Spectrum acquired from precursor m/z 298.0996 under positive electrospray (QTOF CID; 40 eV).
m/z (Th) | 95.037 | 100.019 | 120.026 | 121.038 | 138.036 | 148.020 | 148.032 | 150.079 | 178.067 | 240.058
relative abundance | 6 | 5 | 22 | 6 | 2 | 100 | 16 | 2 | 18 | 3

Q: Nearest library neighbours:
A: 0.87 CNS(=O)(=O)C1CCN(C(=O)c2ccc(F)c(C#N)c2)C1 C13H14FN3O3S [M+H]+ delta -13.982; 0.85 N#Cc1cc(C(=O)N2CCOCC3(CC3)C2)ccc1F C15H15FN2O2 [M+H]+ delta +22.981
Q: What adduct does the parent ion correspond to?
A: [M+H]+
Q: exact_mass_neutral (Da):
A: 297.0914
Q: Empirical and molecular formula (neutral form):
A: C16H12FN3O2
Q: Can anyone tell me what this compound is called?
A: 2-fluoro-6-{3-methyl-1H,2H,3H-pyrido[2,3-b][1,4]oxazine-1-carbonyl}benzonitrile
Q: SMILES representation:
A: CC1CN(C(=O)c2cccc(F)c2C#N)c2cccnc2O1
